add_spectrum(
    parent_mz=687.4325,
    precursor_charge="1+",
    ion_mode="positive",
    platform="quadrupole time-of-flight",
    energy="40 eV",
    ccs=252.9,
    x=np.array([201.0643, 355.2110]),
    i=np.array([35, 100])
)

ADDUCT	[2M+Na]+
FORMULA	C18H28N4O2
PRECURSOR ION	C36H56N8NaO4+
SMILES	O=c1c(CNC(=O)N2CCCC23CCN(C)CC3)ccc(C)n1C
NAME	N-[(1,6-dimethyl-2-oxo-1,2-dihydropyridin-3-yl)methyl]-8-methyl-1,8-diazaspiro[4.5]decane-1-carboxamide
